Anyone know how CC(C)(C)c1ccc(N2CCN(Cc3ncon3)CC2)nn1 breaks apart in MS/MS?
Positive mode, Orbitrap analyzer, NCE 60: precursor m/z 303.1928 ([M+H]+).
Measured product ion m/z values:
56.049 ... 14 <C3H6N+> | 57.070 ... 13 <C4H9+> | 80.049 ... 15 <C5H6N+> | 82.065 ... 26 <C5H8N+> | 148.087 ... 14 <C8H10N3+> | 152.118 ... 23 <C8H14N3+> | 162.103 ... 6 <C9H12N3+> | 163.110 ... 56 <C9H13N3+> | 164.118 ... 6 <C9H14N3+> | 178.134 ... 100 <C10H16N3+> | 189.126 ... 20 <C11H15N3+> | 204.150 ... 36 <C12H18N3+>
